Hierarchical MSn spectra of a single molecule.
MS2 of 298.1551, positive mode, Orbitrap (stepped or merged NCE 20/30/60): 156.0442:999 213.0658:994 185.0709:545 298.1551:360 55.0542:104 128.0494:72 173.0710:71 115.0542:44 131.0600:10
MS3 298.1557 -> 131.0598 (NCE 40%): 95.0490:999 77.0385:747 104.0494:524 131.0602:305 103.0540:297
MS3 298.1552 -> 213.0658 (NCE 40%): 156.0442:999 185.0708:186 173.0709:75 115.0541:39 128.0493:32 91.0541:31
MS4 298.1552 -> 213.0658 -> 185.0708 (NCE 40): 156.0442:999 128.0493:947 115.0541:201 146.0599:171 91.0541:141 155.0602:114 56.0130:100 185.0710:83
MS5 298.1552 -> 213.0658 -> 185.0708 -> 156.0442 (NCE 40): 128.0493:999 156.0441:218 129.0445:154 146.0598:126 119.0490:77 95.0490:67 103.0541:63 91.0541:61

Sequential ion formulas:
C17H20N3O2+ -(C5H11N)-> C12H9N2O2+ -(CO)-> C11H9N2O+ -(CH3N)-> C10H6NO+
Ion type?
[M+H]+
MolecularFormula:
C17H19N3O2
Structure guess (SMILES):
CN(CC1CC1)C(=O)Cn1ccc(-c2ccccc2)nc1=O
